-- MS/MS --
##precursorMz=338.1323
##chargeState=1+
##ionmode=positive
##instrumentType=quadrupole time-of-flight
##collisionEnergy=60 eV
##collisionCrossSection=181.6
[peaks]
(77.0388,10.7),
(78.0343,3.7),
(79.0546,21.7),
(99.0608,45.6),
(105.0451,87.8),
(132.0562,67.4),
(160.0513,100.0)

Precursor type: [M+H]+. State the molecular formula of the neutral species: C16H17F2N3O3. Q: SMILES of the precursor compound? COC(=O)c1cccc2[nH]c(NC(=O)C3CCC(F)(F)CC3)nc12.
